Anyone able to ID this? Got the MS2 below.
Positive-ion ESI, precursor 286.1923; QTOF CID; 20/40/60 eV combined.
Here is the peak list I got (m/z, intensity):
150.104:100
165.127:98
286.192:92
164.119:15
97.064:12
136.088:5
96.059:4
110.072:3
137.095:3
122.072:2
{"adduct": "[M+H]+", "neutral_mass": "285.1841", "precursor_ion": "C17H24N3O+", "fragments": "164.119 C9H14N3+; 150.104 C8H12N3+; 136.088 C7H10N3+", "formula": "C17H23N3O", "rdbe": "8", "groups": "benzene ring", "name": "3-[(2,5-dimethylphenoxy)methyl]-6,6-dimethyl-5H,6H,7H,8H-[1,2,4]triazolo[4,3-a]pyridine", "smiles": "Cc1ccc(C)c(OCc2nnc3n2CC(C)(C)CC3)c1"}
